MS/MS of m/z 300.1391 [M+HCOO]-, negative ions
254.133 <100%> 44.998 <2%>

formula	C12H21N3OS
smiles	CC(C)(C)c1nsc(NCC2(O)CCCC2)n1
instrument	Orbitrap ID-X
collision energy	NCE 15%
